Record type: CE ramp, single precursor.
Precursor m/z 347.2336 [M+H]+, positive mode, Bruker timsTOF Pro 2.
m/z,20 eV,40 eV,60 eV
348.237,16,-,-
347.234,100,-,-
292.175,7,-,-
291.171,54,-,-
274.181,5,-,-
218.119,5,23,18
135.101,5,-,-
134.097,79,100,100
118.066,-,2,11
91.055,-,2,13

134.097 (C9H12N+) becomes the base peak at high energy, while 347.234 (C20H31N2O3+) holds that role at low energy.
Question: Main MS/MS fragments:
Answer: 291.171 C16H23N2O3+, 218.119 C13H16NO2+, 134.097 C9H12N+, 118.066 C8H8N+, 91.055 C7H7+
Question: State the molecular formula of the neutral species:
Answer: C20H30N2O3
Question: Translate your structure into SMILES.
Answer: CN(C)C(C(=O)N1CCC(C(=O)OC(C)(C)C)CC1)c1ccccc1
